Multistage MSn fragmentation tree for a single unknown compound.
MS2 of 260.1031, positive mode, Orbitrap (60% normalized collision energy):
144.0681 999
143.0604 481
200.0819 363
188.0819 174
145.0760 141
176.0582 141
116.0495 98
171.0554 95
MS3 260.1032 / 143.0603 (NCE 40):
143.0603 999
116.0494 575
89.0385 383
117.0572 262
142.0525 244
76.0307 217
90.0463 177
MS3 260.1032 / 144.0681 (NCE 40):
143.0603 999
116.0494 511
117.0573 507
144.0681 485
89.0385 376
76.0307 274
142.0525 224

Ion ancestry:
C13H14N3O3+, minus C4H7NO3 gives C9H7N2+
C13H14N3O3+, minus C4H6NO3 gives C9H8N2+
{"adduct": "[M+H]+", "formula": "C13H13N3O3", "smiles": "O=C(O)CCNC(=O)c1cccc(-n2ccnc2)c1"}
